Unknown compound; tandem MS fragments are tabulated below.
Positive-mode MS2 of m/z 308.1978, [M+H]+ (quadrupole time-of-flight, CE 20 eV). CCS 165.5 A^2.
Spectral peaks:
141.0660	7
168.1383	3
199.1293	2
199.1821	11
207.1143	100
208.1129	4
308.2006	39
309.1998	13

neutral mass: 307.1896
formula: C16H25N3O3
rdbe: 6
groups: amide; methoxy; tertiary amine; pyrrolidine
smiles: COC1CCN(C2CCCC2N(C)C(=O)Cc2ccon2)C1
